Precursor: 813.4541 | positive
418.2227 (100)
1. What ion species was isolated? [2M+Na]+
2. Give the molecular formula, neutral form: C22H29N5O2
3. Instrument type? Bruker timsTOF Pro 2
4. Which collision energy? 40 eV
5. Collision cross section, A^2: 276.7
